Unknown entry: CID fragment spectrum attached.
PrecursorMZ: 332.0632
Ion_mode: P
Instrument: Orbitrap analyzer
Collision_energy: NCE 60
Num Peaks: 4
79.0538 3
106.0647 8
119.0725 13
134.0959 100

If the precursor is [M+H]+, then M = 332.0632 - 1.0073 = 331.0559 Da.
Allowing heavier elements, C17H18BrNO fits at -3.8 ppm (RDBE 9).
The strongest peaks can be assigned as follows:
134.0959 C9H12N+, loss of C8H7BrO
119.0725 C8H9N+, loss of C9H10BrO
106.0647 C7H8N+, loss of C10H11BrO
Substructures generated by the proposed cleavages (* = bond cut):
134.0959 *CNc1ccc(CC)cc1
119.0725 *Nc1ccc(CC)cc1
Structure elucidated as CCc1ccc(NCCC(=O)c2ccc(Br)cc2)cc1; its formula is C17H18BrNO.
